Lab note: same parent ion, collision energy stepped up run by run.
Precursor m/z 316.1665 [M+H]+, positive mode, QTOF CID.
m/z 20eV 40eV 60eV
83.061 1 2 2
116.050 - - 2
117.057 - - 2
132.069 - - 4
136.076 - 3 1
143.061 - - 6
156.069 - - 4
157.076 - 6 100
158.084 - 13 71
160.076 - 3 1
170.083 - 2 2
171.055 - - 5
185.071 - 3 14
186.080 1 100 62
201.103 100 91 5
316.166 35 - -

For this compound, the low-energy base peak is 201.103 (C12H13N2O+) and the high-energy base peak is 157.076 (C10H9N2+).
Anyone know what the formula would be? C17H21N3O3
Any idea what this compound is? (2R)-N-[(3-methoxyphenyl)(1-methyl-1H-imidazol-2-yl)methyl]oxolane-2-carboxamide
Connectivity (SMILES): C(=O)(NC(c1cccc(OC)c1)c1nccn1C)C1CCCO1
